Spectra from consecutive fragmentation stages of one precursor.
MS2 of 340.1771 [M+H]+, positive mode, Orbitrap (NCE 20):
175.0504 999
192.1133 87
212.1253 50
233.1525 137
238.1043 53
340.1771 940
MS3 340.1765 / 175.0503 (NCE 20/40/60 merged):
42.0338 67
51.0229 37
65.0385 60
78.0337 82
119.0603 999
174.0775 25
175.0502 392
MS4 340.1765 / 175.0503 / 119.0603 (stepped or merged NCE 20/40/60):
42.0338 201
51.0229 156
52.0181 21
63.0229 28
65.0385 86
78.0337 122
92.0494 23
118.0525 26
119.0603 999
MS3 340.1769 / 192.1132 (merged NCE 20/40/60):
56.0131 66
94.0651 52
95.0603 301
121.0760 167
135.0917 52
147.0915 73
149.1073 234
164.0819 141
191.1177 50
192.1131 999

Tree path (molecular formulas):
C18H22N5O2+, minus C9H15N3 gives C9H7N2O2+, minus C2O2 gives C7H7N2+
C18H22N5O2+, minus C8H8N2O gives C10H14N3O+
Question: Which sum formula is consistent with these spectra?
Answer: C18H21N5O2
Question: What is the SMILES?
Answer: Cn1cc(-c2ccc(C(=O)N3CCC(c4ccnn4C)CC3)o2)cn1
